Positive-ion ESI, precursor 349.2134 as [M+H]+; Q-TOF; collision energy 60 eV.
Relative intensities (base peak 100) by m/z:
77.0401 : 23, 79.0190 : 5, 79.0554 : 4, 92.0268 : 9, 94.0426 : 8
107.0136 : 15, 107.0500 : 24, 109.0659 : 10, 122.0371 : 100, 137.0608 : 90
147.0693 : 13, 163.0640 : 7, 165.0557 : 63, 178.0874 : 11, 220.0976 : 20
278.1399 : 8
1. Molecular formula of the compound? C19H28N2O4
2. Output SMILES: COc1cc(OC)cc(C(=O)N2CC(OC)CC2CN2CCCC2)c1
